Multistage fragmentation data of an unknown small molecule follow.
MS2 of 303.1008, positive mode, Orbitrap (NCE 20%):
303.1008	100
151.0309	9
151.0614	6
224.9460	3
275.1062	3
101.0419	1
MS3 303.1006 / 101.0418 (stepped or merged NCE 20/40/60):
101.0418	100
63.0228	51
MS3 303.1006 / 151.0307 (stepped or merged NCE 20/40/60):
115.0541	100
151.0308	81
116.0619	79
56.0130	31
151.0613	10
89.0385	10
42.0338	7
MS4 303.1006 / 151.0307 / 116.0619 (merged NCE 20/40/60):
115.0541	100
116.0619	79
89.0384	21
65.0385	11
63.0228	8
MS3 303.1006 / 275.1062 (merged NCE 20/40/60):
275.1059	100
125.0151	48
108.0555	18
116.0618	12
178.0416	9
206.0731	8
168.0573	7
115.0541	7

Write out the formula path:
C15H16ClN4O+, minus C6H8N4O gives C9H8Cl+, minus Cl gives C9H8+
C15H16ClN4O+, minus CO gives C14H16ClN4+
Adduct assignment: [M+H]+
Which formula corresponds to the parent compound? C15H15ClN4O
Identify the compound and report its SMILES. O=C(N1CCn2ncnc2C1)C1(c2cccc(Cl)c2)CC1
